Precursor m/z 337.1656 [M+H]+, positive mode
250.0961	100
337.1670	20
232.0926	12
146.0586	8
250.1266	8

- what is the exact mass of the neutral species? 336.1586
- Molecular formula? C19H20N4O2
- Write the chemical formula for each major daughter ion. 250.0961 C15H12N3O+, 146.0586 C9H8NO+
- Double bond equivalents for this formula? 12
- Putative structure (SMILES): Cc1ccc(CN2CCOCC2)cc1NC(=O)c1ccc(C#N)cn1
- Which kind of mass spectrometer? Bruker timsTOF Pro 2
- CE: 20 eV
- Collision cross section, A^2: 189.0
